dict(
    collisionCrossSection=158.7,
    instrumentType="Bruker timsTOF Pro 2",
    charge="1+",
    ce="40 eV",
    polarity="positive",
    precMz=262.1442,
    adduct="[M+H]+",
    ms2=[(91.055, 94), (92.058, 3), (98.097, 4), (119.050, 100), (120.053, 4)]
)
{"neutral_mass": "261.1365", "candidate_formulas": "C15H19NO3 (+1.6 ppm), C13H21F2NS (+2.5 ppm), C13H16FN5 (-7.9 ppm); 9 CHNOPSFCl formulas within 10 ppm", "formula": "C15H19NO3", "fragments": "119.050 C8H7O+; 98.097 C6H12N+; 91.055 C7H7+", "smiles": "Cc1ccccc1C(=O)NC1(C(=O)O)CCCCC1"}
